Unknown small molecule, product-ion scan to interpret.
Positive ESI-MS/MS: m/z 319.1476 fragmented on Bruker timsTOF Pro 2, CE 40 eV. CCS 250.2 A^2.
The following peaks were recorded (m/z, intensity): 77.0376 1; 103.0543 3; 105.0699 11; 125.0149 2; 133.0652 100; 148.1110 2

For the [M+H]+ case the neutral comes to 319.1476 - 1.0073 = 318.1403 Da.
Mass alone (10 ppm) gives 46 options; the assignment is C17H22N2O2S, error +0.4 ppm, RDBE 8.
Interpreting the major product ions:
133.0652 C9H9O+, loss of C8H14N2OS
105.0699 C8H9+, loss of C9H14N2O2S
103.0543 C8H7+, loss of C9H16N2O2S
Fragment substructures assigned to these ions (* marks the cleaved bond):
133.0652 *C(=O)c1ccc(C)c(C)c1
105.0699 *c1ccc(C)c(C)c1
103.0543 *c1ccc(C)c(C)c1
Identified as c1cc(C(=O)N2CSCC2C(=O)N2CCCC2)cc(C)c1C (molecular formula C17H22N2O2S).
